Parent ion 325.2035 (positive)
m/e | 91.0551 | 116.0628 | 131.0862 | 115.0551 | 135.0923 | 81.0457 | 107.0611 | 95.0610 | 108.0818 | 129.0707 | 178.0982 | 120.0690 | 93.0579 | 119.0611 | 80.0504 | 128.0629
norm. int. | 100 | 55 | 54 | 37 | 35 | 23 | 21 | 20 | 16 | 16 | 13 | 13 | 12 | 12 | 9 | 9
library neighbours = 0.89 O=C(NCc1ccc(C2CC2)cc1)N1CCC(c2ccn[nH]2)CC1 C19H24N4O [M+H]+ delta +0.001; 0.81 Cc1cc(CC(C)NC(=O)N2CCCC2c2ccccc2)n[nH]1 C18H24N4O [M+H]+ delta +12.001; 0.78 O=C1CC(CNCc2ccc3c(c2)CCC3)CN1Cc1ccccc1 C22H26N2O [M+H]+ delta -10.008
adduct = [M+H]+
formula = C19H24N4O
precursor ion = C19H25N4O+
fragments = 135.0923 C8H11N2+, 131.0862 C10H11+, 116.0628 C9H8+, 115.0551 C9H7+, 107.0611 C6H7N2+, 95.0610 C5H7N2+, 91.0551 C7H7+, 81.0457 C4H5N2+
smiles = O=C(NCc1ccc(C2CC2)cc1)N1CCC(c2c[nH]cn2)CC1
instrument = Bruker timsTOF Pro 2
collision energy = 60 eV
ccs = 174.3
